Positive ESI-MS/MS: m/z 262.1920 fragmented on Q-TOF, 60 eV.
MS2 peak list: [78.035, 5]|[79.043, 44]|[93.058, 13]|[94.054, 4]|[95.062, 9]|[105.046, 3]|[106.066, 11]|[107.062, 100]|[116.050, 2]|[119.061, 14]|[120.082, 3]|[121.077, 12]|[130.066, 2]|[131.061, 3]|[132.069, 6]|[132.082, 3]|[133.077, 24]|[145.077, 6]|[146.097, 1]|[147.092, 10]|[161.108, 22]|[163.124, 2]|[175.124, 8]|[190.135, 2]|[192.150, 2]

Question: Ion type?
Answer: [M+H]+
Question: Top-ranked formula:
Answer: C15H23N3O
Question: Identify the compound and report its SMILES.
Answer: CCCC(=O)NCC1CCN(c2ccncc2)CC1
